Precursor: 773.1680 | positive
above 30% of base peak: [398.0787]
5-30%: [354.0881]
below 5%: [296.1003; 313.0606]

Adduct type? [2M+Na]+. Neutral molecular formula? C17H17N3O5S. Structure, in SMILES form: COc1ccccc1N1CC(C(=O)NCc2nc(C(=O)O)cs2)CC1=O. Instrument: Bruker timsTOF Pro 2. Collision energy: 20/40/60 eV combined. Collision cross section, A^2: 248.8.
